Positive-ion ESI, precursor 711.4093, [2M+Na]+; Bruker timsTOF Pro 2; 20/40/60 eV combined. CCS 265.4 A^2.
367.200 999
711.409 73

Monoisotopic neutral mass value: 344.2100. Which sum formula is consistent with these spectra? C20H28N2O3. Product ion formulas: 367.200 C20H28N2NaO3+.
